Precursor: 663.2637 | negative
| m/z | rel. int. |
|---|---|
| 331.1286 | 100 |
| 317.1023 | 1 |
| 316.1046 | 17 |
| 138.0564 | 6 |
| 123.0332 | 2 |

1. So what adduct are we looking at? [2M-H]-
2. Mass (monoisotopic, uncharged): 332.1348
3. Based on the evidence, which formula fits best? C15H19F3N2O3
4. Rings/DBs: 6
5. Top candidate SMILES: N1(CC(=O)Nc2cc(OC)ccc2O)CCC(C(F)(F)F)CC1
6. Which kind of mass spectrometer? Bruker timsTOF Pro 2
7. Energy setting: 40 eV
8. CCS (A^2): 240.9
